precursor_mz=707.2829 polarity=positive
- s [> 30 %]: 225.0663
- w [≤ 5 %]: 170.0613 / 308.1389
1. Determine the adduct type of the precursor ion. [2M+H]+
2. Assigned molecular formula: C19H19N3O4
3. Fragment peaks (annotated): 225.0663 C13H9N2O2+; 170.0613 C11H8NO+
4. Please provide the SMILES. O=C(Nc1cccc(C(=O)N2CCCCC2C(=O)O)c1)c1ccccn1
5. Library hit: 1-[3-(pyridine-2-amido)benzoyl]piperidine-2-carboxylic acid
6. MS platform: Bruker timsTOF Pro 2
7. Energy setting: 60 eV
8. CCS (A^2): 259.1
